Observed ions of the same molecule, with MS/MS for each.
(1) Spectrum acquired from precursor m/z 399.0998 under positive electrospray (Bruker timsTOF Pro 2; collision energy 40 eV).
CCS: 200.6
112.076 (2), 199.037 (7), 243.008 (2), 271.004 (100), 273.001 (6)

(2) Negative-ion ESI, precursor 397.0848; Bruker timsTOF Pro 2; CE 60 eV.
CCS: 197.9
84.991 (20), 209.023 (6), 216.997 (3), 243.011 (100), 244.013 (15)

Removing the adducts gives 398.0925 from 399.0998 as [M+H]+, 398.0921 from 397.0848 as [M-H]-.
Formula: C18H17F3N2O3S
Fragments: from the [M+H]+ precursor, 271.004 C12H6F3O2S+
Smiles: CC1(CNC(=O)c2ccc(-c3ccc(OC(F)(F)F)cc3)s2)CCC(=O)N1
